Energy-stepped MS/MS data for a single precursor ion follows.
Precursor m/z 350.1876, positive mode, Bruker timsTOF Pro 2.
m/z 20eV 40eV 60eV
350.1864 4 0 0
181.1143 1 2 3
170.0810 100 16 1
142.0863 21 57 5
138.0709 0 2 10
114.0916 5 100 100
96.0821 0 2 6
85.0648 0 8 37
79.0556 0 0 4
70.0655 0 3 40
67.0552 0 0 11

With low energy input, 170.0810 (C8H12NO3+) is the prominent product ion; with high energy input, 114.0916 (C6H12NO+) is.
{"adduct": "[M+H]+", "formula": "C18H24FN3O3", "smiles": "O=C(CN1CCCCC(O)C1=O)N1CCN(c2ccc(F)cc2)CC1"}
